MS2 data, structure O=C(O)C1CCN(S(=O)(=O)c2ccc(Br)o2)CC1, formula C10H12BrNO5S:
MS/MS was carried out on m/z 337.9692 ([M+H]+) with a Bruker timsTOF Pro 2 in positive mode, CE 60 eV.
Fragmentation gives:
208.8912 <0.133>
144.9297 <0.043>
132.9288 <0.880>
120.0817 <0.057>
116.9345 <1.000>
104.9343 <0.192>
100.0416 <0.024>
83.0749 <0.036>
82.0654 <0.098>
68.0521 <0.025>
CCS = 160.1
